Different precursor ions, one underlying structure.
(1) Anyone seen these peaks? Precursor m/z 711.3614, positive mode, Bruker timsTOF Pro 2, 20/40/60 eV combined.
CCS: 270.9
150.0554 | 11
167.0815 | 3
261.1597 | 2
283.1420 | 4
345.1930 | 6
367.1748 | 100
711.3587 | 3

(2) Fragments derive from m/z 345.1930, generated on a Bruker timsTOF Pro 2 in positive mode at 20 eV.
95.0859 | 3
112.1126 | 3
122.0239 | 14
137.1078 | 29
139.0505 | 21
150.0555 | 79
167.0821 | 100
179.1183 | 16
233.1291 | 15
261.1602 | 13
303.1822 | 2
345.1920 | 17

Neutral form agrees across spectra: 344.1861 from 711.3614 as [2M+Na]+, 344.1857 from 345.1930 as [M+H]+.
formula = C18H24N4O3
fragments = from the [2M+Na]+ precursor, 367.1748 C18H24N4NaO3+, 283.1420 C15H20N2NaO2+, 150.0554 C8H8NO2+
smiles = CCOc1ncccc1C(=O)NC1(c2noc(C)n2)CCCCCC1
